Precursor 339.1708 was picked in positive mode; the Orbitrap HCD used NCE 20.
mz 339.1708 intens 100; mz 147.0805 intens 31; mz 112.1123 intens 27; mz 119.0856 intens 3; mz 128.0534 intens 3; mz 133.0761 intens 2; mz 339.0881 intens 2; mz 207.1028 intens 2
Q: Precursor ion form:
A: [M+H]+
Q: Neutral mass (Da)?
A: 338.1630
Q: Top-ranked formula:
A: C20H22N2O3
Q: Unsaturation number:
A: 11
Q: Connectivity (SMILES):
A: CC(=O)OC(COc1cccc(C)c1)Cn1c(C)nc2ccccc21
